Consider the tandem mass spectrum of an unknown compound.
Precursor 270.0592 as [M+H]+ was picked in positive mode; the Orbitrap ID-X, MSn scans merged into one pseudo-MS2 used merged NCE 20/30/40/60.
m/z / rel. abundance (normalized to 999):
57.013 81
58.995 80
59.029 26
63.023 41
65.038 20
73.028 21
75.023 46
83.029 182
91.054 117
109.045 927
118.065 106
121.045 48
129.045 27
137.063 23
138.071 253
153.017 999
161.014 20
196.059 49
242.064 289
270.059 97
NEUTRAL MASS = 269.0522
PRECURSOR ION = C12H13FNO3S+
FRAGMENTS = 242.064 C11H13FNO2S+, 196.059 C10H11FNS+, 153.017 C8H6FS+, 138.071 C8H9FN+, 118.065 C8H8N+, 109.045 C7H6F+, 91.054 C7H7+, 58.995 C2H3S+
NEUTRAL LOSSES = CO (carbon monoxide) to 242.064
DIAGNOSTIC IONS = 109.045 = fluorobenzyl; 91.054 = benzyl/tropylium
FORMULA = C12H12FNO3S
RDBE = 7
GROUPS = carboxylic acid; lactam; thioether; benzene ring; aryl fluoride
SMILES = O=C(O)C1CSC(Cc2ccc(F)cc2)C(=O)N1
